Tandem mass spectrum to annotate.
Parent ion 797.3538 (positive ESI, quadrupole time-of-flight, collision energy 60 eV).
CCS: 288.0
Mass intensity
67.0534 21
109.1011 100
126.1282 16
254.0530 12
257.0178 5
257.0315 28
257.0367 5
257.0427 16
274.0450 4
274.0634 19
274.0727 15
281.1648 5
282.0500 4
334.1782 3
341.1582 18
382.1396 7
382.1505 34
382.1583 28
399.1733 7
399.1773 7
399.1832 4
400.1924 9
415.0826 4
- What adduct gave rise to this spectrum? [2M+H]+
- what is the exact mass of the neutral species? 398.1730
- Any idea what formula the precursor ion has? C38H45F8N8O2+
- Annotate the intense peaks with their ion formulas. 254.0530 C11H7F3N3O+, 126.1282 C8H16N+, 109.1011 C8H13+, 67.0534 C5H7+
- Fragment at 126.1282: C8H16N+
- Elemental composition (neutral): C19H22F4N4O
- What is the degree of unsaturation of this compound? 9
- Structural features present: amide; primary amine; benzene ring; pyrazole; trifluoromethyl; aryl fluoride
- Molecular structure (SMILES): CC1(CN)CCC(NC(=O)c2cnn(-c3ccccc3F)c2C(F)(F)F)CC1
- What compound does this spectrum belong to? N-[4-(aminomethyl)-4-methylcyclohexyl]-1-(2-fluorophenyl)-5-(trifluoromethyl)-1H-pyrazole-4-carboxamide
